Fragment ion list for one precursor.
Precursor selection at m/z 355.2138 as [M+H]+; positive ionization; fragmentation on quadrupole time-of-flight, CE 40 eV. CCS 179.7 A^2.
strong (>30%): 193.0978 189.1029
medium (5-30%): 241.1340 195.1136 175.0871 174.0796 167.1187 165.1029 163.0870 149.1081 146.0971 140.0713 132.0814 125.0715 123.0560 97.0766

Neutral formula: C20H26N4O2. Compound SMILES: CCn1ccnc1C1OCCC1C(=O)N1CCN(C)c2ccccc2C1.
